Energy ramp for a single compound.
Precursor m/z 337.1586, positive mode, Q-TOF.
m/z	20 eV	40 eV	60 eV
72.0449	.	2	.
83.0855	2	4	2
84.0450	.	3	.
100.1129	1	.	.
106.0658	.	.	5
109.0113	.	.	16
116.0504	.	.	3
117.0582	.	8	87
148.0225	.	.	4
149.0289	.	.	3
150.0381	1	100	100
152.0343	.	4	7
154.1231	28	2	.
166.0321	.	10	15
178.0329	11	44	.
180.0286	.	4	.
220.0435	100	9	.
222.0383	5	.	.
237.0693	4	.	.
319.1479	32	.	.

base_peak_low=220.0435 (C11H10NO2S+); base_peak_high=150.0381 (C8H8NS+)
adduct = [M+H]+
fragments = 319.1479 C17H23N2O2S+, 220.0435 C11H10NO2S+, 178.0329 C9H8NOS+, 166.0321 C8H8NOS+, 154.1231 C9H16NO+, 150.0381 C8H8NS+, 117.0582 C8H7N+, 109.0113 C6H5S+
formula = C17H24N2O3S
smiles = CC(C)C(C)(O)CNC(=O)CCN1C(=O)CSc2ccccc21
name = N-(2-hydroxy-2,3-dimethylbutyl)-3-(3-oxo-3,4-dihydro-2H-1,4-benzothiazin-4-yl)propanamide
